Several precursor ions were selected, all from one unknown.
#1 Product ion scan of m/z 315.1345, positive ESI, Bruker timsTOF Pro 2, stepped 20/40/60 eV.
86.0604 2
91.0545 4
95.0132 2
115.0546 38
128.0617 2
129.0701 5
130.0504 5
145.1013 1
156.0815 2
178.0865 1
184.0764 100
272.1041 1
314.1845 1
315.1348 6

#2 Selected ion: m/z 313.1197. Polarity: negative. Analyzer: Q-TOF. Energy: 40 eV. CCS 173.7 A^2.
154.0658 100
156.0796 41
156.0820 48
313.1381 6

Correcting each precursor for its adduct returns 314.1272 from 315.1345 as [M+H]+; 314.1270 from 313.1197 as [M-H]-.
Which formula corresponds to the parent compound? C17H18N2O4. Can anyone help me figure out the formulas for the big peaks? from the [M-H]- precursor, 156.0820 C11H10N-, 154.0658 C11H8N-. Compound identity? 4-(1-methyl-5-phenyl-1H-pyrrole-2-carbonyl)morpholine-2-carboxylic acid. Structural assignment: Cn1c(C(=O)N2CCOC(C(=O)O)C2)ccc1-c1ccccc1.
